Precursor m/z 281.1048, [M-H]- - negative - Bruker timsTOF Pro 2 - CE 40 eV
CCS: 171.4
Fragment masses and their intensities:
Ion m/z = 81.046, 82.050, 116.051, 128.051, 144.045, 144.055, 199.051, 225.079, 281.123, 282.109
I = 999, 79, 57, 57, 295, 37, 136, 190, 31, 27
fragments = 225.079 C12H9N4O-, 144.045 C9H6NO-, 81.046 C4H5N2-
formula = C15H14N4O2
rdbe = 11
smiles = Cc1cnc(-c2cccc(NC(=O)c3ccnn3C)c2)o1
